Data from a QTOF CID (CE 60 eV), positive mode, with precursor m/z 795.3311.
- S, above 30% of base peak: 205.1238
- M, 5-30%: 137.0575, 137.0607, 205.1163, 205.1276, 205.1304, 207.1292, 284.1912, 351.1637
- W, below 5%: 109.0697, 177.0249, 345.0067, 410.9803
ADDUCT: [2M+H]+
FORMULA: C19H22F3N3O3
GROUPS: amide; methoxy; benzene ring; pyrazole; trifluoromethyl
SMILES: COc1ccc(CNC(=O)c2cnn(CC(F)(F)F)c2)cc1OC1CCCC1
